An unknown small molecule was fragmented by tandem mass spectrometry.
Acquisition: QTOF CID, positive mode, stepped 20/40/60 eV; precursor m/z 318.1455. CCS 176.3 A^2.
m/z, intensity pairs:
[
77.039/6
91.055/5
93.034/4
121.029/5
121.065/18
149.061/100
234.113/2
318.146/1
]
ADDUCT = [M+H]+
NEUTRAL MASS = 317.1376
PRECURSOR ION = C16H20N3O4+
FRAGMENTS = 149.061 C9H9O2+; 121.065 C8H9O+; 77.039 C6H5+
FORMULA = C16H19N3O4
RDBE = 9
SMILES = CCOc1cccc(C(=O)N2CCOCC2c2nnc(C)o2)c1
